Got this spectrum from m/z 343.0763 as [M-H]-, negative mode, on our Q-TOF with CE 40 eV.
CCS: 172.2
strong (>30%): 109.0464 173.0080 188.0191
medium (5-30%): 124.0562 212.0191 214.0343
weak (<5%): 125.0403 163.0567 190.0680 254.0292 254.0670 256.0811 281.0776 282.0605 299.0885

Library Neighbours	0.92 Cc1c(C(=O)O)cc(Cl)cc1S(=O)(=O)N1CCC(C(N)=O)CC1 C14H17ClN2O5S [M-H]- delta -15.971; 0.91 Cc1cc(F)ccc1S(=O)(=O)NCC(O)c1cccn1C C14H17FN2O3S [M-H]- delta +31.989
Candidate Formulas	C14H17FN2O5S (-1.9 ppm), C14H23ClF2OS2 (-3.2 ppm), C10H19ClFN4O4P (+5.6 ppm), C11H18ClF5O4 (+6.4 ppm), C13H18ClN4O3P (+8.9 ppm); 102 CHNOPSFCl formulas within 10 ppm
Formula	C14H17FN2O5S
Fragments	282.0605 C13H13FNO3S-, 256.0811 C12H15FNO2S-, 214.0343 C9H9FNO2S-, 212.0191 C9H7FNO2S-, 188.0191 C7H7FNO2S-, 173.0080 C7H6FO2S-, 109.0464 C7H6F-
Groups	carboxylic acid, amide, sulfonamide, benzene ring, aryl fluoride
Smiles	Cc1cc(S(=O)(=O)NCC2(CC(N)=O)CC2)cc(C(=O)O)c1F
Name	5-({[1-(carbamoylmethyl)cyclopropyl]methyl}sulfamoyl)-2-fluoro-3-methylbenzoic acid
